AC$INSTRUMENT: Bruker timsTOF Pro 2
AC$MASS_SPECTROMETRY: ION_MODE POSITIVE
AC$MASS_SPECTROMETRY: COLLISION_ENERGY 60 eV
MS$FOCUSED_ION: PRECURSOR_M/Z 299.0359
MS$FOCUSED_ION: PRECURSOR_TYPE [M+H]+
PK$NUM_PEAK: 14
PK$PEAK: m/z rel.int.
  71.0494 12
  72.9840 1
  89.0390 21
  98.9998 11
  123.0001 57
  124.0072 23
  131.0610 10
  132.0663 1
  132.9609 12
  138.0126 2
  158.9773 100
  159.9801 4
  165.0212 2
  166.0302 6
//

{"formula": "C13H12Cl2N2O2", "fragments": "158.9773 C7H5Cl2+; 123.0001 C7H4Cl+; 89.0390 C7H5+; 71.0494 C4H7O+", "smiles": "C1CCOC1c1nc(Cc2c(Cl)cccc2Cl)no1", "name": "3-[(2,6-dichlorophenyl)methyl]-5-(oxolan-2-yl)-1,2,4-oxadiazole"}
